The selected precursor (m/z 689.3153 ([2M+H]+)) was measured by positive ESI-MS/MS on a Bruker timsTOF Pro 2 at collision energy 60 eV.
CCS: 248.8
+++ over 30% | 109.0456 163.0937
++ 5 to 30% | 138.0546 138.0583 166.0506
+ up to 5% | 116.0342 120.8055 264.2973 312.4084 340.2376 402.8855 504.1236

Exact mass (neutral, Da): 344.1536. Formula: C19H21FN2O3. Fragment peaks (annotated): 138.0546 C7H8NO2+. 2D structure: CC(NC(=O)c1ccoc1)C(=O)NC(c1ccc(F)cc1)C1CCC1.
